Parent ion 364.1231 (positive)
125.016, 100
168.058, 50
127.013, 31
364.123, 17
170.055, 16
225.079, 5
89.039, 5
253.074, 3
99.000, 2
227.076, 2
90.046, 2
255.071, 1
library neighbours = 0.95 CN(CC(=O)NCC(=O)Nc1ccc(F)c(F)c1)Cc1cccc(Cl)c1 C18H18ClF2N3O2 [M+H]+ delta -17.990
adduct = [M+H]+
formula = C18H19ClFN3O2
precursor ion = C18H20ClFN3O2+
groups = amide; tertiary amine; benzene ring; aryl fluoride; aryl chloride
smiles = CN(CC(=O)NCC(=O)Nc1ccc(F)cc1)Cc1ccccc1Cl
instrument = Bruker timsTOF Pro 2
collision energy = stepped 20/40/60 eV
ccs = 190.2
